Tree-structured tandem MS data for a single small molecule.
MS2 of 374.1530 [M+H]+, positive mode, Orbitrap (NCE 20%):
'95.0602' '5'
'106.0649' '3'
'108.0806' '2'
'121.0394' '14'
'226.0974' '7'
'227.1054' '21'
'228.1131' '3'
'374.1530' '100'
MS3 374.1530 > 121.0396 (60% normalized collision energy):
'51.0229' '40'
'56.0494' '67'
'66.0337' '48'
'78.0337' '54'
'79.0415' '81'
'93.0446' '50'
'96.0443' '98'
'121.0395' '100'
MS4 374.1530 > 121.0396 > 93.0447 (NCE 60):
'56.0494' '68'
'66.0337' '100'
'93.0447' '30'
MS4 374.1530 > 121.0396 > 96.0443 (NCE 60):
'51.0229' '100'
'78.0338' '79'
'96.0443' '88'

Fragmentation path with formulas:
C19H24N3O3S+ -(C13H19NO2S)-> C6H5N2O+ -(CO)-> C5H5N2+
formula	C19H23N3O3S
smiles	O=C(Nc1cccnc1)Nc1cccc(CS(=O)(=O)C2CCCCC2)c1
